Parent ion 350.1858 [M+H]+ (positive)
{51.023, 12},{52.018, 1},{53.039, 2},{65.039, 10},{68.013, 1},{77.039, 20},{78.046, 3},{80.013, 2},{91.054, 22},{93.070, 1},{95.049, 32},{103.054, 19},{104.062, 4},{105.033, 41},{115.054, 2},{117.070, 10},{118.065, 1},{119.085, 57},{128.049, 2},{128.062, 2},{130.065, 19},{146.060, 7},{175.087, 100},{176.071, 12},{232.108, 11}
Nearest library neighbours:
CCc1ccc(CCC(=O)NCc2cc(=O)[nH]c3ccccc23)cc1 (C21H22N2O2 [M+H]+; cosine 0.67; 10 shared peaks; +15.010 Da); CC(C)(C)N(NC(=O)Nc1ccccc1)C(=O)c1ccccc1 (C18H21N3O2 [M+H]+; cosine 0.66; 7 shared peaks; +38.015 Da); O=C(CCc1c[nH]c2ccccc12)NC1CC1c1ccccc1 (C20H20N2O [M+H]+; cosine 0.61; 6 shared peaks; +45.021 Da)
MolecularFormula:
C21H23N3O2
Which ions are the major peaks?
175.087 C10H11N2O+; 119.085 C9H11+; 103.054 C8H7+; 91.054 C7H7+; 77.039 C6H5+
Q: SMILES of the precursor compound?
Cc1ccc(C(C)N(C)C(=O)NCc2cc(-c3ccccc3)on2)cc1
MS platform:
Orbitrap ID-X, MSn scans merged into one pseudo-MS2
Which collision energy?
stepped or merged NCE 15/20/40/60
